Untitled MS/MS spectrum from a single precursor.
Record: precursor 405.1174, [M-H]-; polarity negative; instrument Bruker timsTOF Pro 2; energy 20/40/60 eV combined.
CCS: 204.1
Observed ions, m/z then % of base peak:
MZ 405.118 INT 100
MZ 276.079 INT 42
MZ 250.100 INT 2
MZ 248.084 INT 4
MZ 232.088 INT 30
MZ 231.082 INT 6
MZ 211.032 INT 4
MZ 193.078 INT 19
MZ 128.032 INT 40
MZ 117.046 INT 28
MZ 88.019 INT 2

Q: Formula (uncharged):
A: C22H16F2N4O2
Q: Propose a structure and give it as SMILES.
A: O=C(CNC(=O)c1ccc(-n2cnc3ccccc32)cc1)Nc1ccc(F)c(F)c1
